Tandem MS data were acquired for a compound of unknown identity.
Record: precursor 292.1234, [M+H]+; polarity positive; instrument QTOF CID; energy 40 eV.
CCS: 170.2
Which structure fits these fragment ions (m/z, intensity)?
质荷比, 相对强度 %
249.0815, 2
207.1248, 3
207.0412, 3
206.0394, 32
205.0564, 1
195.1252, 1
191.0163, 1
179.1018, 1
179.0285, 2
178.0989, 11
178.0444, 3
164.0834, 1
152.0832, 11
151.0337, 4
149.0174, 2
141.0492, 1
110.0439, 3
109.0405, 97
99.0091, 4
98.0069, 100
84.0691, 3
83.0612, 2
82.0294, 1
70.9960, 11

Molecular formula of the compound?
C13H17N5OS
Substructures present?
amide, tertiary amine, piperazine, pyrazole, thiazole
Please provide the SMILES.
Cn1nccc1C(=O)N1CCN(Cc2cscn2)CC1
